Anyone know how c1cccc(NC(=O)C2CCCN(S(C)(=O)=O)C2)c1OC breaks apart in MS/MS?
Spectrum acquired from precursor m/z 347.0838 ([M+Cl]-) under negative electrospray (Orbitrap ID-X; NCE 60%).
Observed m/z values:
233.130 <100>
122.061 <52>
120.012 <16>
83.050 <12>
78.985 <6>
134.025 <4>
